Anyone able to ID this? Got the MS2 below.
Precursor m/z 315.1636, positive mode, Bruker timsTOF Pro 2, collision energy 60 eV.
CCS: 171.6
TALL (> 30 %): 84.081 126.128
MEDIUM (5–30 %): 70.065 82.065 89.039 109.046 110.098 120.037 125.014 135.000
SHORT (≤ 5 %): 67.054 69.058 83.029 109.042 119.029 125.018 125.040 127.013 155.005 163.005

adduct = [M+H]+
neutral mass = 314.1561
diagnostic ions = 109.046 = fluorobenzyl, 84.081 = tetrahydropyridinium (piperidine type)
formula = C16H24ClFN2O
rdbe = 5
smiles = CC(C)N1CCC(NC(CO)c2ccc(Cl)c(F)c2)CC1
